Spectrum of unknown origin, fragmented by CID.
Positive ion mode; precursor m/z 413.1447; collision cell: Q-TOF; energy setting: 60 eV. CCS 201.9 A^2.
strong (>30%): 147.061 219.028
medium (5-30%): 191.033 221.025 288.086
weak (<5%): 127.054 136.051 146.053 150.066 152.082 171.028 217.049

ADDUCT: [M+H]+
FORMULA: C21H21FN4O2S
SMILES: COc1cc(N2CCN(C(=O)c3cc(C)c(-c4ccc(F)cc4)s3)CC2)ncn1
